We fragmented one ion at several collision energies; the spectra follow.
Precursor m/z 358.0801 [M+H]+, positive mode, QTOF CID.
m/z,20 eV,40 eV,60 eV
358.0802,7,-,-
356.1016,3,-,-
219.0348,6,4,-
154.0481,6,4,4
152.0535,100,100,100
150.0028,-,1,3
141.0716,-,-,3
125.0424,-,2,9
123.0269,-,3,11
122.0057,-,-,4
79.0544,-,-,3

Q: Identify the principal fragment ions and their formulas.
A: 152.0535 C8H10NS+, 123.0269 C7H7S+
Q: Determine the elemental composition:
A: C16H15N5OS2
Q: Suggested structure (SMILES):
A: Cn1c(=O)c2sccc2n2c(CN3CCc4sccc4C3)nnc12
